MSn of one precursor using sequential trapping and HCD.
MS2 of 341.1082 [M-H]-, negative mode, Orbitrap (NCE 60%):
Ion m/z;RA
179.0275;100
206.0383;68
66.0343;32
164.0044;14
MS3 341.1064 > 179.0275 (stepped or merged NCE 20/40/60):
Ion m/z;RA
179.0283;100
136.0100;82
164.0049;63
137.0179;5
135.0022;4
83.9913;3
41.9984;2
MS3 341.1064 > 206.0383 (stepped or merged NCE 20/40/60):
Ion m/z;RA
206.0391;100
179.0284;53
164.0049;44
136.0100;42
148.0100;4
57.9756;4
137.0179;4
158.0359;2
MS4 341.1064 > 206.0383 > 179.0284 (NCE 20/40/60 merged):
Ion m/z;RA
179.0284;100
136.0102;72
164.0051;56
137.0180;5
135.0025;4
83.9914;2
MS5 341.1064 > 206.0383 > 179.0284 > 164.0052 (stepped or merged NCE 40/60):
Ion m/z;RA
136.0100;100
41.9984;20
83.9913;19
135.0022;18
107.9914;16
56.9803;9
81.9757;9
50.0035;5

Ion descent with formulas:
C17H17N4O2S- -(C9H10N2O)-> C8H7N2OS-
C17H17N4O2S- -(C8H9NO)-> C9H8N3OS- -(CHN)-> C8H7N2OS- -(CH3)-> C7H4N2OS-
Formula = C17H18N4O2S
Smiles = c1ccn(CCCC(=O)Nc2nc3ccc(NC(C)=O)cc3s2)c1
